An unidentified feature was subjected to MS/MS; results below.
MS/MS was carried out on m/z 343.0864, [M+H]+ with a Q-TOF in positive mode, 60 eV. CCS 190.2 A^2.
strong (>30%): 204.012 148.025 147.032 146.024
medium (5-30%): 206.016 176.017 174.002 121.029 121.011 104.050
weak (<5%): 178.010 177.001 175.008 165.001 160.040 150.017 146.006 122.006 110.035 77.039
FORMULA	C16H14N4O3S
GROUPS	amide; benzene ring; pyrazole; thiazole
SMILES	CCn1cc(NC(=O)c2cnc(-c3ccc4c(c3)OCO4)s2)cn1
